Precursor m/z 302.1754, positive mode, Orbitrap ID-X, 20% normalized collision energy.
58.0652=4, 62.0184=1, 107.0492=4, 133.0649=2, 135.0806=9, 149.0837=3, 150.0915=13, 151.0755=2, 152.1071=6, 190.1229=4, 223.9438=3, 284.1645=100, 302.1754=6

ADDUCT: [M+H]+
NEUTRAL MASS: 301.1678
CANDIDATE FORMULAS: C18H23NO3 (+1.1 ppm), C13H24ClN5O (+3.9 ppm), C8H24FN7O2S (-5.0 ppm); 11 CHNOPSFCl formulas within 5 ppm
FORMULA: C18H23NO3
NEUTRAL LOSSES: H2O (water) to 284.1645
GROUPS: phenol; alcohol; secondary amine; benzene ring
SMILES: CC(COc1ccccc1)NC(C)C(O)c1ccc(O)cc1
NAME: isoxsuprine
